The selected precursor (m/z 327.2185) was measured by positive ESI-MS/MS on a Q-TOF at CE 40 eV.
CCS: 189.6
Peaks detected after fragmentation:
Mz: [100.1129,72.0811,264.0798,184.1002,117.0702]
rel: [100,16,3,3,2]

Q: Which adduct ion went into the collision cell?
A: [M+H]+
Q: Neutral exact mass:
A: 326.2107
Q: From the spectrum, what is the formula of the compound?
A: C19H26N4O
Q: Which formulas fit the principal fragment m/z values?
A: 100.1129 C6H14N+, 72.0811 C4H10N+
Q: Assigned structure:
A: CCN(CC)CCn1cc(NC(=O)C2CCc3ccccc32)cn1
Q: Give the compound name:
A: N-{1-[2-(diethylamino)ethyl]-1H-pyrazol-4-yl}-2,3-dihydro-1H-indene-1-carboxamide
